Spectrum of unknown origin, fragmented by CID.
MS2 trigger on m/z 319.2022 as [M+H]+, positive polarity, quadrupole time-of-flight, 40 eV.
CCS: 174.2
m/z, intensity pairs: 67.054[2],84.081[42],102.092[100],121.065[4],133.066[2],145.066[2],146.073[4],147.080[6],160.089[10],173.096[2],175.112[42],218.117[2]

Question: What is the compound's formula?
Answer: C18H26N2O3
Question: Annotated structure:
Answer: N(CC1CCCc2cc(OC)ccc21)C(=O)N(CCO)C1CC1
